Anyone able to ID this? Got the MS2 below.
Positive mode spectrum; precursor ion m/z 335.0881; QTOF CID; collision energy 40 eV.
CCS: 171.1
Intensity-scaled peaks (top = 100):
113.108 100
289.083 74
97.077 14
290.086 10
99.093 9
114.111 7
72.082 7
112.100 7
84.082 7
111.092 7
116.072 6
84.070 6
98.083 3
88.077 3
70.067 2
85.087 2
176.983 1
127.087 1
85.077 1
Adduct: [M+H]+
Fragments: 289.083 C12H15F2N2O2S+; 113.108 C6H13N2+; 97.077 C5H9N2+
Formula: C13H16F2N2O4S
Rdbe: 6
Smiles: CC(C(=O)O)N1CCN(S(=O)(=O)c2c(F)cccc2F)CC1
